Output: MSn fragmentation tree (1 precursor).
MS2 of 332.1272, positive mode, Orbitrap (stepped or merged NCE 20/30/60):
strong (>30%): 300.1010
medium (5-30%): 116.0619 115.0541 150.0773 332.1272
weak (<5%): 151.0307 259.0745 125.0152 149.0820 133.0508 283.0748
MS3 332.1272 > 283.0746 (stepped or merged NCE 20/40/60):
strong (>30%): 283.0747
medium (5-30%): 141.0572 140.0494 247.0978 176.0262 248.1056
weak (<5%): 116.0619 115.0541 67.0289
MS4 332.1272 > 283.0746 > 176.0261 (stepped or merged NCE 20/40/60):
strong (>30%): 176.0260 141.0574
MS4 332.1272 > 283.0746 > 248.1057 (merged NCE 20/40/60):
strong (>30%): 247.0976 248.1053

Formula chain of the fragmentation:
C16H19ClN5O+ -(CH7NO)-> C15H12ClN4+ -(Cl)-> C15H12N4+
Q: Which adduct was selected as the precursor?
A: [M+H]+
Q: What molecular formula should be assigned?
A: C16H18ClN5O
Q: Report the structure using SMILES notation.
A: COC(C)(CNc1ncnc2c1cnn2C)c1cccc(Cl)c1
